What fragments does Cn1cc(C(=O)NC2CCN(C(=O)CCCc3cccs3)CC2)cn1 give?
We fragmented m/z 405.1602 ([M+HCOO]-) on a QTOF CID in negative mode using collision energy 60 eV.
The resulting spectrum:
67.0188,5.5 C4H3O-
81.0456,100.0 C4H5N2-
185.0747,7.9
207.1249,23.9 C10H15N4O-
221.0784,2.0
CCS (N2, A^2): 202.3
